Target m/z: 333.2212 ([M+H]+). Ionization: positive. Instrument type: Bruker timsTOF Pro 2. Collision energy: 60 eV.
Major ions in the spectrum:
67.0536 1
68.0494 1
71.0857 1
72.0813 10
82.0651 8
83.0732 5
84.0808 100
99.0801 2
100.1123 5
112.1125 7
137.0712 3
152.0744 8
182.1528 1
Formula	C16H32N2O3S
Smiles	CC(C)(C)CC(=O)N1CCC(NCC(C)(C)S(C)(=O)=O)CC1
Name	1-{4-[(2-methanesulfonyl-2-methylpropyl)amino]piperidin-1-yl}-3,3-dimethylbutan-1-one
